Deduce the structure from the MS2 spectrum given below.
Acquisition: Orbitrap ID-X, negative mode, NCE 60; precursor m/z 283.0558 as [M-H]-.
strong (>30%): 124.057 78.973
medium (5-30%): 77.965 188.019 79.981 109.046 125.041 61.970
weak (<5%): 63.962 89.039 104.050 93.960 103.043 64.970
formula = C12H13FN2O3S
smiles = Cc1c(F)cccc1S(=O)(=O)NCCc1cnoc1
